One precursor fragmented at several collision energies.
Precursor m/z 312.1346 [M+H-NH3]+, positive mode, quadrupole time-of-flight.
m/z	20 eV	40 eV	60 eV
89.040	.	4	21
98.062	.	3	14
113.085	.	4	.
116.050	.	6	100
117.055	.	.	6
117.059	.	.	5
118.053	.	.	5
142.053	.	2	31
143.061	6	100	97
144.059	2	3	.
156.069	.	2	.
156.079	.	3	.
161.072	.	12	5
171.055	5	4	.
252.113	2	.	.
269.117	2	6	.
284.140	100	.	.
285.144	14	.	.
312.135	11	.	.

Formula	C17H20N4O3
Smiles	COCC1(C(N)=O)CCCN1C(=O)c1cc(-n2cccc2)ccn1
